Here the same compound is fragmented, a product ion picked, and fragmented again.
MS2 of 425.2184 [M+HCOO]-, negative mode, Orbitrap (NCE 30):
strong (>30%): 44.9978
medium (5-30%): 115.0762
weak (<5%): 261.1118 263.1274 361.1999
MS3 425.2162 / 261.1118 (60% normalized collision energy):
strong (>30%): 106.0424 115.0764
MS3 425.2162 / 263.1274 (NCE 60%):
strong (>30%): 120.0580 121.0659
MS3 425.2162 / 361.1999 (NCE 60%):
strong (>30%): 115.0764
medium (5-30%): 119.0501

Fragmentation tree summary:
C22H33O8-, minus C7H16O4 gives C15H17O4-
C22H33O8-, minus C7H14O4 gives C15H19O4-
C22H33O8-, minus CH4O3 gives C21H29O5-
FORMULA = C21H32O6
SMILES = CCCCCC(=O)OC1C=C2C(=O)OCC2(O)C2(C)CCC(O)C(C)(C)C12
